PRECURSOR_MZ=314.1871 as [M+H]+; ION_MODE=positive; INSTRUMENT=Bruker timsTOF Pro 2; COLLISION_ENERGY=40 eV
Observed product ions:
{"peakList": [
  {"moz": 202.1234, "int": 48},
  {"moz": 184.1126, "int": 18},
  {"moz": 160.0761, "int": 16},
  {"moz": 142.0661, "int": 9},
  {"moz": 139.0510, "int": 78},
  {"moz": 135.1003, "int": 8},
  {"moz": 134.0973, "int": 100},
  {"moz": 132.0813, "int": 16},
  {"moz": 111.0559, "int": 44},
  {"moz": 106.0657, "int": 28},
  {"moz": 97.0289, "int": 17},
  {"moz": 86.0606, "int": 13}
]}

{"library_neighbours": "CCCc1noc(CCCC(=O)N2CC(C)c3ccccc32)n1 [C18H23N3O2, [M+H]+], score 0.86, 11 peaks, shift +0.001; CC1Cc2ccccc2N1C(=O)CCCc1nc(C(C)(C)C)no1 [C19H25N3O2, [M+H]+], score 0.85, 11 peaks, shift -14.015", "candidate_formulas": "C18H23N3O2 (+2.5 ppm), C14H29ClFNO3 (-6.9 ppm), C12H28ClN3O4 (+9.5 ppm); 25 CHNOPSFCl formulas within 10 ppm", "formula": "C18H23N3O2", "fragments": "202.1234 C13H16NO+, 184.1126 C13H14N+, 160.0761 C10H10NO+, 139.0510 C6H7N2O2+, 134.0973 C9H12N+, 132.0813 C9H10N+, 111.0559 C5H7N2O+, 106.0657 C7H8N+", "smiles": "CC(C)c1noc(CCCC(=O)N2c3ccccc3CC2C)n1"}
